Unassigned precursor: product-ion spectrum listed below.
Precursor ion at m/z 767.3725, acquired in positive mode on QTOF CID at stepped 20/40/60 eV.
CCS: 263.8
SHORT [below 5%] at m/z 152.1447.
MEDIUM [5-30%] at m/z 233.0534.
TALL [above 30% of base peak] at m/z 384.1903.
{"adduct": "[2M+H]+", "neutral_mass": "383.1821", "formula": "C19H24F3N3O2", "rdbe": "8", "smiles": "O=C(NCc1ccnc(OCC(F)(F)F)c1)N1CCCC2(CC=CCC2)C1", "name": "N-{[2-(2,2,2-trifluoroethoxy)pyridin-4-yl]methyl}-2-azaspiro[5.5]undec-8-ene-2-carboxamide"}
